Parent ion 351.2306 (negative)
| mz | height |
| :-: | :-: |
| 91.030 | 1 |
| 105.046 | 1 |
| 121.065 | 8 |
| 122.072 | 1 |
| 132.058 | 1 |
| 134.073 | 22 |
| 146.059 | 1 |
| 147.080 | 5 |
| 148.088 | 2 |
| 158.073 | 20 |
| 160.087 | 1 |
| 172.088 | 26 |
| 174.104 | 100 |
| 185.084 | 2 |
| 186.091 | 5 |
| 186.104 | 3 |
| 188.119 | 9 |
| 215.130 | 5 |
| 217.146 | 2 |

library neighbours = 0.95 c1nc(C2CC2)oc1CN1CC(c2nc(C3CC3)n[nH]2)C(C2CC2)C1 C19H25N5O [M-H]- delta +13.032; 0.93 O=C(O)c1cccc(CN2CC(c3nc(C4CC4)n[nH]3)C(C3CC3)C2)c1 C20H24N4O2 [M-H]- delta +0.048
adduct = [M-H]-
neutral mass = 352.2375
candidate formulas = C20H28N6 (+0.9 ppm), C19H32F4O (-3.0 ppm), C19H38ClFS (+3.4 ppm), C19H32N2O4 (+4.7 ppm); 27 CHNOPSFCl formulas within 10 ppm
formula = C20H28N6
fragments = 188.119 C11H14N3-; 174.104 C10H12N3-; 172.088 C10H10N3-; 158.073 C9H8N3-; 134.073 C7H8N3-
smiles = c1cc(CN2CC(c3nc(C4CC4)n[nH]3)C(C3CC3)C2)n(CC2CC2)n1
instrument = Bruker timsTOF Pro 2
collision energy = 60 eV
ccs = 190.8
